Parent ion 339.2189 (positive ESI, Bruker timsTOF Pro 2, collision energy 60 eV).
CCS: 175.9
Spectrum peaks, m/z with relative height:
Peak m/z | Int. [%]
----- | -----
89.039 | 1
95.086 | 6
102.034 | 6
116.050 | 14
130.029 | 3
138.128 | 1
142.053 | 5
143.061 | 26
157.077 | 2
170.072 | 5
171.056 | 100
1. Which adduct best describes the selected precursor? [M+H]+
2. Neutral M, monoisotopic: 338.2107
3. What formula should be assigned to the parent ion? C20H27N4O+
4. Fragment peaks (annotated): 171.056 C10H7N2O+, 170.072 C10H8N3+, 143.061 C9H7N2+, 142.053 C9H6N2+, 116.050 C8H6N+, 102.034 C7H4N+, 95.086 C7H11+
5. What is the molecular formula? C20H26N4O
6. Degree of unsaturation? 10
7. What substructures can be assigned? amide, tertiary amine, benzene ring, piperazine, imidazole
8. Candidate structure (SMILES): CN1CCN(C(=O)c2ccccc2-c2ncc[nH]2)CC12CCCCC2
